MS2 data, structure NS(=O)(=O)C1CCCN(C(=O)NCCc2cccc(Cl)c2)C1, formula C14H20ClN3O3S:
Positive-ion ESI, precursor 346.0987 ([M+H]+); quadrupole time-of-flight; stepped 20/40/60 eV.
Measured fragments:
major [> 30 %]: 84.0814 [C5H10N+], 165.0695 [C5H13N2O2S+], 346.0992 [C14H21ClN3O3S+]
moderate [5–30 %]: 148.0429 [C5H10NO2S+], 191.0489
minor [≤ 5 %]: 103.0546 [C8H7+], 127.0870 [C6H11N2O+], 139.0315 [C8H8Cl+]
